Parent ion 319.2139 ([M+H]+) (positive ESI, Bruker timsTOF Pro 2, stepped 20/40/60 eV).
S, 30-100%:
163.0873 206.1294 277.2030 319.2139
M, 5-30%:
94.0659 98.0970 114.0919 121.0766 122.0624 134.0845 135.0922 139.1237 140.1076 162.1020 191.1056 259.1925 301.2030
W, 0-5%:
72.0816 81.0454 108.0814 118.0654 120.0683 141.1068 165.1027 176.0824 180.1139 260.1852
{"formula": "C17H26N4O2", "smiles": "CC(=O)N1CCN(C(=O)c2cnc(C(C)(C)C)nc2)C(C)(C)C1"}
